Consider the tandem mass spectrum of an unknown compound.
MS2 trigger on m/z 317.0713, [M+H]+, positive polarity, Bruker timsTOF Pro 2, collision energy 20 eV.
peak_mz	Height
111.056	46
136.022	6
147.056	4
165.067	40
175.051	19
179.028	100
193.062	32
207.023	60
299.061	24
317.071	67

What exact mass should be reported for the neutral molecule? 316.0630
Precursor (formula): C14H13N4O3S+
What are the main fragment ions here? 299.061 C14H11N4O2S+, 207.023 C9H7N2O2S+, 179.028 C8H7N2OS+, 165.067 C8H9N2O2+, 147.056 C8H7N2O+, 111.056 C5H7N2O+
Assignment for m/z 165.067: C8H9N2O2+
From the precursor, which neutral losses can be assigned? H2O (water) to 299.061
Determine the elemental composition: C14H12N4O3S
Count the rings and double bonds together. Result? 11
Which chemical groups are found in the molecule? amide; phenol; pyridine; thiophene
Compound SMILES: c1(CCC(=O)Nc2ncccc2O)nc(-c2ccsc2)no1
